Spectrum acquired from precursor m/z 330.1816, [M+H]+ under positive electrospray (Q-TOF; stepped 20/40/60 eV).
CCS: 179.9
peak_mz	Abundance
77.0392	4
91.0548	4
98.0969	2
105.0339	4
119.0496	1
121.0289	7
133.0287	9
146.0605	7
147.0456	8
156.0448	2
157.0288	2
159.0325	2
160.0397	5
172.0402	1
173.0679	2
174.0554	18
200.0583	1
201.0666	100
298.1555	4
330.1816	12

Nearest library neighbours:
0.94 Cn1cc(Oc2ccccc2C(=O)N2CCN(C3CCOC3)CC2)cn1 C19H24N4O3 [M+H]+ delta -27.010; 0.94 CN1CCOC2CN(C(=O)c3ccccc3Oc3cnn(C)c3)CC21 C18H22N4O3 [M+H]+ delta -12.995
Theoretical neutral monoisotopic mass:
329.1739
Provide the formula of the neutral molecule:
C18H23N3O3
Inferred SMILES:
c1(Oc2ccccc2C(=O)N2CCCC(OC)CC2)cnn(C)c1
